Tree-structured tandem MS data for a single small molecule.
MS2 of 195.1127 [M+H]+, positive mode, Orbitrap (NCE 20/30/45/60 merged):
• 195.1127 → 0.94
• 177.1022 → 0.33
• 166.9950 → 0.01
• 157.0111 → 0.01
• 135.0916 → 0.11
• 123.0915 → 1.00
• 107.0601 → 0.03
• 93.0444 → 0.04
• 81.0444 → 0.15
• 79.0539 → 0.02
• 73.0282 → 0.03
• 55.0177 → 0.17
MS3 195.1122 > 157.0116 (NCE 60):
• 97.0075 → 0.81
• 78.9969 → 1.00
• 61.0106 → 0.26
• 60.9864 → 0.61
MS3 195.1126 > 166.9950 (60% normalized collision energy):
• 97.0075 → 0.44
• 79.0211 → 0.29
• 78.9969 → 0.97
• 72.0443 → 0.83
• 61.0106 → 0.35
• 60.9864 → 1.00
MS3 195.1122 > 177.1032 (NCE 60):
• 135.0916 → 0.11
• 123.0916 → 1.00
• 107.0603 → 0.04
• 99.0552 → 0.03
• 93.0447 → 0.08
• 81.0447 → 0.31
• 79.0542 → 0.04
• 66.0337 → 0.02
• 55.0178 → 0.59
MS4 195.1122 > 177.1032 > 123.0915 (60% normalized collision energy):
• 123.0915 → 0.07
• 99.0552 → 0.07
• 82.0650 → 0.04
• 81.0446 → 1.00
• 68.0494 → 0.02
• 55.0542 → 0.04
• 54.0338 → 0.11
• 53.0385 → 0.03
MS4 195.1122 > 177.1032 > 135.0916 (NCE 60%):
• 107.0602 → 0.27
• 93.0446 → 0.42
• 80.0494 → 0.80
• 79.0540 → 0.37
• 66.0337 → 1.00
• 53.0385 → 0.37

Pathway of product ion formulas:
C10H15N2O2+ -(H2O)-> C10H13N2O+ -(C3H2O)-> C7H11N2+
C10H15N2O2+ -(H2O)-> C10H13N2O+ -(C2H2O)-> C8H11N2+
Candidate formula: C10H14N2O2
Proposed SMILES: O=C(O)CCn1ncc2c1CCCC2
Name: 3-(4,5,6,7-tetrahydro-1H-indazol-1-yl)propanoic acid
